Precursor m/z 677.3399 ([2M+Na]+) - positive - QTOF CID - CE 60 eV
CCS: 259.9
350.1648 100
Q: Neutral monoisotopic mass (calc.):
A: 327.1747
Q: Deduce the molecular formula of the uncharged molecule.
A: C19H22FN3O
Q: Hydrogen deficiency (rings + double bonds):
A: 10
